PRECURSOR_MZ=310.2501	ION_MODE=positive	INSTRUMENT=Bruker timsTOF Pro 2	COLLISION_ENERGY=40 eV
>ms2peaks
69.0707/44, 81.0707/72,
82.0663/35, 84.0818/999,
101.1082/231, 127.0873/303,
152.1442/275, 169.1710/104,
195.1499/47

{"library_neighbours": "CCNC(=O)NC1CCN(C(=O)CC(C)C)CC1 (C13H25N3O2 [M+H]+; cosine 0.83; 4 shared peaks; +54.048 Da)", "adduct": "[M+H]+", "candidate_formulas": "C10H31N9S (+1.7 ppm), C17H31N3O2 (+3.9 ppm), C10H28FN9O (+8.9 ppm), C22H31N (-9.1 ppm); 7 CHNOPSFCl formulas within 10 ppm", "formula": "C17H31N3O2", "fragments": "152.1442 C10H18N+; 127.0873 C6H11N2O+; 84.0818 C5H10N+", "groups": "alcohol; tertiary amine; urea; piperidine; prenyl", "smiles": "CC(C)=CCN1CCC(NC(=O)NC(C)(CO)C2CC2)CC1", "name": "3-(2-cyclopropyl-1-hydroxypropan-2-yl)-1-[1-(3-methylbut-2-en-1-yl)piperidin-4-yl]urea"}
